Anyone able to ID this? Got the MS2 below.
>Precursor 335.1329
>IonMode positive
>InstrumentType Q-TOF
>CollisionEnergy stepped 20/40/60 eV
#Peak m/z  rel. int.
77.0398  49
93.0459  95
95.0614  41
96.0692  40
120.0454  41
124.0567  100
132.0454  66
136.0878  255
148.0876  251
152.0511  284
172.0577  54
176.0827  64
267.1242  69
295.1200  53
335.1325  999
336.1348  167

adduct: [M+H]+
precursor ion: C16H17F2N4O2+
fragments: 295.1200 C16H15N4O2+; 267.1242 C15H15N4O+; 172.0577 C8H8F2NO+; 152.0511 C8H7FNO+
formula: C16H16F2N4O2
groups: lactam, aniline nitrogen, benzene ring
smiles: n1c(C)cncc1NC1CCN(c2ccccc2OC(F)F)C1=O
